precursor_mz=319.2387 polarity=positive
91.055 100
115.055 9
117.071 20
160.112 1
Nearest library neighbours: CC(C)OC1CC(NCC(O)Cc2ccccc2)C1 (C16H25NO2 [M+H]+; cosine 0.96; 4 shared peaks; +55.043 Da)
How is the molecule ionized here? [M+H]+
Which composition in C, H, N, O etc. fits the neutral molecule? C19H30N2O2
Major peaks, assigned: 117.071 C9H9+, 115.055 C9H7+, 91.055 C7H7+
Enter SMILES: COCC(Cc1ccccc1)N(C)CC(=O)NC1CCCCC1
MS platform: Bruker timsTOF Pro 2
Which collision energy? 60 eV
Collision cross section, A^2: 183.1
